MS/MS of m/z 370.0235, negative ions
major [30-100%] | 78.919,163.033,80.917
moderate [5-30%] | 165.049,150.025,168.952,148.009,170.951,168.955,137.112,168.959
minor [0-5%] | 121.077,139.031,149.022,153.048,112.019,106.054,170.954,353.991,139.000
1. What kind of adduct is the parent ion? [M-H]-
2. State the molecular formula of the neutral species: C14H18BrN3O2S
3. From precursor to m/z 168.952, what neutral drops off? C8H13N2O2S
4. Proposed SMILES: CCc1nn(C)c(CC)c1S(=O)(=O)Nc1ccc(Br)cc1
5. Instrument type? Bruker timsTOF Pro 2
6. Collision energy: 60 eV
7. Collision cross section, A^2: 176.6
